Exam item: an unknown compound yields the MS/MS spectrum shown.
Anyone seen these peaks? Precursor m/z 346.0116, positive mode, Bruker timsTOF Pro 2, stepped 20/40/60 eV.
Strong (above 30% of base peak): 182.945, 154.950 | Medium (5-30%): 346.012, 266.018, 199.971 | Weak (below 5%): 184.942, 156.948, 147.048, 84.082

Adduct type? [M+H]+. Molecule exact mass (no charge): 345.0034. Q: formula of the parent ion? C13H17BrNO3S+. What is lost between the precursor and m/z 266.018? CH4O2S. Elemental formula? C13H16BrNO3S. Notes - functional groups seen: amide; benzene ring; aryl bromide. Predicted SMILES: CS(=O)(=O)CC1(CNC(=O)c2ccc(Br)cc2)CC1.
